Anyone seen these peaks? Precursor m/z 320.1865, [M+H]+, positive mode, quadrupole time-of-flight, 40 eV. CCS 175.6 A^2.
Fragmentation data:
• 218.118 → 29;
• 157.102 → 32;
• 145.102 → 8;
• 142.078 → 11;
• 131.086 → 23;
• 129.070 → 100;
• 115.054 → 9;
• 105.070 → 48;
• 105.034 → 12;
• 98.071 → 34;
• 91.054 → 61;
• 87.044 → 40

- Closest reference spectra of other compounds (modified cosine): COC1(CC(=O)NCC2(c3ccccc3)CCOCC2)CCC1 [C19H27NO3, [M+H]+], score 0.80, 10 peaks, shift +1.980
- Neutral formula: C18H25NO4
- Determine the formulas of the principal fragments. 129.070 C10H9+, 105.070 C8H9+, 91.054 C7H7+
- Structure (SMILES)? c1ccc(C2(CNC(=O)CC3OCCCO3)CCOCC2)cc1
